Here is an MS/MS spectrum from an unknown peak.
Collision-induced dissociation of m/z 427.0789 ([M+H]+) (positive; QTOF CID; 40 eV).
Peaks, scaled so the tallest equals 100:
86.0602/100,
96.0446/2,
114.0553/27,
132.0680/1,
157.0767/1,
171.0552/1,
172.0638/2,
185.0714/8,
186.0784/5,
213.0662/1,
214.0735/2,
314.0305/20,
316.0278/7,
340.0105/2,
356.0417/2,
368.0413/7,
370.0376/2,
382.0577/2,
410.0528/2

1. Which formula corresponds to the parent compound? C18H14ClF3N4O3
2. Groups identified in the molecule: amide, benzene ring, pyridine, trifluoromethyl, aryl chloride
3. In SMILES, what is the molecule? c1nc(Oc2ccc(-c3noc(CCCC(N)=O)n3)cc2)c(Cl)cc1C(F)(F)F
4. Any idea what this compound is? 4-[3-(4-{[3-chloro-5-(trifluoromethyl)pyridin-2-yl]oxy}phenyl)-1,2,4-oxadiazol-5-yl]butanamide
